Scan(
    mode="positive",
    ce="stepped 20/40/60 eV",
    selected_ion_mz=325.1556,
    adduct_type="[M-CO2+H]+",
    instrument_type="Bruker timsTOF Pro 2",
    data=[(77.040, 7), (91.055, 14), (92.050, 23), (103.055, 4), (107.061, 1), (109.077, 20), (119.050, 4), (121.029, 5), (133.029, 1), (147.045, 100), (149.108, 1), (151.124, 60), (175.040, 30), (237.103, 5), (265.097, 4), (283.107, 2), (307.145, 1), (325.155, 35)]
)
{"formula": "C20H20N2O5", "groups": "carboxylic acid; amide; lactam; methoxy; benzene ring", "smiles": "COc1ccc(CNC(=O)C2CC(=O)N(C)c3ccccc32)cc1C(=O)O"}
